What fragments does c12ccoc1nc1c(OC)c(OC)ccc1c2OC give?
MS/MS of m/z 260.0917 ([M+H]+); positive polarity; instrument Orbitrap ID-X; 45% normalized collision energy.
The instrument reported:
184.040 10 C11H6NO2+
199.063 43 C12H9NO2+
216.066 22 C12H10NO3+
227.058 100 C13H9NO3+
230.045 12 C12H8NO4+
244.061 9 C13H10NO4+
245.069 7 C13H11NO4+
260.092 3 C14H14NO4+
